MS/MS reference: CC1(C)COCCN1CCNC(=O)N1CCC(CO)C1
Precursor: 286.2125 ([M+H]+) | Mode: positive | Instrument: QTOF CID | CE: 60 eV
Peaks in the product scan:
m/z	rel. int.
67.0551	13
70.0661	8
71.0613	5
82.0295	6
82.0661	9
84.0816	6
85.0656	10
92.0501	6
99.0558	25
113.0721	9
128.0713	29
171.1134	100
CCS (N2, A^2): 168.7
